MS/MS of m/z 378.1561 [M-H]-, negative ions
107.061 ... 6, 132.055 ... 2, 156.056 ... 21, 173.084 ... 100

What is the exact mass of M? 379.1644
Possible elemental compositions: C15H22ClN9O (-0.5 ppm), C20H21N5O3 (-2.8 ppm), C11H23FN9O3P (-3.1 ppm); 78 CHNOPSFCl formulas within 10 ppm
Formula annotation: C20H21N5O3
Predicted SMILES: Cc1ccnc(-n2nccc2NC(=O)NC(C)c2ccc3c(c2)OCCO3)c1
Which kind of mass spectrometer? Bruker timsTOF Pro 2
Which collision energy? 40 eV
CCS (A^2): 198.1
